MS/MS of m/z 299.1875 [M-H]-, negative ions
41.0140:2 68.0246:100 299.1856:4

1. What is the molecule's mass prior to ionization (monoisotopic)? 300.1950
2. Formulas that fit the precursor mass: C17H32S2 (+0.8 ppm), C17H24N4O (-0.8 ppm), C9H26ClFN8 (-1.7 ppm), C10H21FN10 (+4.4 ppm); 7 CHNOPSFCl formulas within 5 ppm
3. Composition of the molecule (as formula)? C17H24N4O
4. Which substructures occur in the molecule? amide, benzene ring
5. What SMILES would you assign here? C(C)Cc1ccc(C(=O)NC(Cn2ccnn2)C(C)C)cc1
6. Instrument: Orbitrap ID-X
7. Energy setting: NCE 20/30/60 merged
